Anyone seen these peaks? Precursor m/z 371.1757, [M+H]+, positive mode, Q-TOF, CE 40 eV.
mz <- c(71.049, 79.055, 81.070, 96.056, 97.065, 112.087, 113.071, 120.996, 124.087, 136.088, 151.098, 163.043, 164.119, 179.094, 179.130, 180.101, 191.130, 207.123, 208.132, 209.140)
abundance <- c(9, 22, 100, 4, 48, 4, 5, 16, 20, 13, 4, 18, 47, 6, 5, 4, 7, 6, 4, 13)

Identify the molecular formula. C16H26N4O4S
Predicted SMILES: c1cc(N2CCCC(NS(=O)(=O)CCC3CCCO3)C2=O)n(CC)n1
